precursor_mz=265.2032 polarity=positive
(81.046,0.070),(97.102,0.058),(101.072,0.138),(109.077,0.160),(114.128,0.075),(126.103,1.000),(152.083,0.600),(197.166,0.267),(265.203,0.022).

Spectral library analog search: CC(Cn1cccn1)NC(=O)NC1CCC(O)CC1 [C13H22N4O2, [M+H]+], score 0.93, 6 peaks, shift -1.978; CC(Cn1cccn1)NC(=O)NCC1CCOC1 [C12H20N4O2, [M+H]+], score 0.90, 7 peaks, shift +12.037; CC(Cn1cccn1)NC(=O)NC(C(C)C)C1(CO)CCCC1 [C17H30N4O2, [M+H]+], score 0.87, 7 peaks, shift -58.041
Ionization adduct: [M+H]+
Which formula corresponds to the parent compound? C14H24N4O
Any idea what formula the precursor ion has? C14H25N4O+
Formula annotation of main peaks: 197.166 C11H21N2O+, 152.083 C7H10N3O+, 126.103 C6H12N3+, 109.077 C6H9N2+, 101.072 C4H9N2O+
Structure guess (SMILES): CC(Cn1cccn1)NC(=O)NC1CCCCC1C
Instrument: Bruker timsTOF Pro 2
Collision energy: stepped 20/40/60 eV
